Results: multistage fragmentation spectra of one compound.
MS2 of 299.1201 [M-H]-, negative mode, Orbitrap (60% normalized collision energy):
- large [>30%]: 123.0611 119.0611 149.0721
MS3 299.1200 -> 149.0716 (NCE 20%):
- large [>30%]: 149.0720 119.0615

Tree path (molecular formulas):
C17H16FN2O2- -(C9H7FO)-> C8H9N2O-
Molecular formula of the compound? C17H17FN2O2
SMILES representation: CC(C(=O)Nc1cnc2c(c1)COCC2)c1cccc(F)c1
